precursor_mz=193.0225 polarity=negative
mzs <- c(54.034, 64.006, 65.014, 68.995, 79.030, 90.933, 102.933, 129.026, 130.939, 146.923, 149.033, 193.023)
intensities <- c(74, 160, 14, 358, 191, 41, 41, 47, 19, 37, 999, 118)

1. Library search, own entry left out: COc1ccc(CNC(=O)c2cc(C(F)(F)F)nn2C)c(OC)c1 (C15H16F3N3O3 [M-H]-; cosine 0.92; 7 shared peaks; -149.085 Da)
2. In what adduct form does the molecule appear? [M-H]-
3. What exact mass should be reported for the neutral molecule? 194.0303
4. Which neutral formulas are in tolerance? C11H8ClF (-0.4 ppm), C6H5F3N2O2 (-2.8 ppm), C9H4F2N2O (+3.1 ppm)
5. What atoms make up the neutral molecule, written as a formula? C6H5F3N2O2
6. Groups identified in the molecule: carboxylic acid, pyrazole, trifluoromethyl
7. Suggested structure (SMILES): c1(C(F)(F)F)cc(C(=O)O)n(C)n1
8. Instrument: Orbitrap ID-X
9. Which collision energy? stepped or merged NCE 15/20/60
